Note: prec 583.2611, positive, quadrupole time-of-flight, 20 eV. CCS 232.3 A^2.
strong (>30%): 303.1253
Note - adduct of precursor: [2M+Na]+
Theoretical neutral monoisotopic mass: 280.1358
Candidate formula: C13H20N4OS
